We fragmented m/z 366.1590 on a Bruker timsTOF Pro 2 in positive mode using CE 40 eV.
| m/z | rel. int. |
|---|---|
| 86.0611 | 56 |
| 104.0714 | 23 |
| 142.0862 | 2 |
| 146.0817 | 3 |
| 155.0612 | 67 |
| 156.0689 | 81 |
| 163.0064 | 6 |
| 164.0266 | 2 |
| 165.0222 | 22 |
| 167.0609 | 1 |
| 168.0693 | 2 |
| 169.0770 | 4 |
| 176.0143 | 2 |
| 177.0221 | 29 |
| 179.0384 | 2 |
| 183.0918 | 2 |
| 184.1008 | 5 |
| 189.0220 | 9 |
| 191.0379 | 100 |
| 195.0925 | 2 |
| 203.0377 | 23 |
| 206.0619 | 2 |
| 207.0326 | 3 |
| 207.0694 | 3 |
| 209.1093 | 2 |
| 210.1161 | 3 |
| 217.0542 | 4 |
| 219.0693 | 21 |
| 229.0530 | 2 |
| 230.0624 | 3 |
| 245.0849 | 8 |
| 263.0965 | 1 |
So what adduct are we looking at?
[M+H]+
neutral_monoisotopic_mass:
365.1506
Which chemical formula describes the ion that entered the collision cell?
C18H25ClN3O3+
Which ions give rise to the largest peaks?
191.0379 C10H8ClN2+, 177.0221 C9H6ClN2+, 156.0689 C10H8N2+, 155.0612 C10H7N2+, 86.0611 C4H8NO+
Fragment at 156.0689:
C10H8N2+
m/z 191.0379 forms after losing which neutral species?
C8H17NO3
Which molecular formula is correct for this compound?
C18H24ClN3O3
Number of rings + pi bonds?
8
Functional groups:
amide; aniline nitrogen; nitrile; benzene ring; morpholine; aryl chloride
Molecular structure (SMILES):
CN(C)C(=O)COCC1CN(c2ccc(C#N)c(Cl)c2)CC(C)(C)O1
Compound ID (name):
2-{[4-(3-chloro-4-cyanophenyl)-6,6-dimethylmorpholin-2-yl]methoxy}-N,N-dimethylacetamide
